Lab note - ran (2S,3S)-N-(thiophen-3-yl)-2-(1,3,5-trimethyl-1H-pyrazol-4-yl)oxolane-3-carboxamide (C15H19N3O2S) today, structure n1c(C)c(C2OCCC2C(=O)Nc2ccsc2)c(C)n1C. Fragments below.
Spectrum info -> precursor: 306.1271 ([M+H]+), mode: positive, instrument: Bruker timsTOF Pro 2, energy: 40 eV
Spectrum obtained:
#mz, height [%]
97.029, 6
98.007, 60
100.022, 34
110.006, 5
111.092, 44
123.093, 21
126.002, 100
135.092, 7
137.072, 14
137.108, 8
139.088, 17
147.093, 7
148.100, 7
150.116, 7
151.124, 14
160.023, 20
163.124, 23
178.033, 23
181.135, 40
220.092, 7
Collision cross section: 175.6
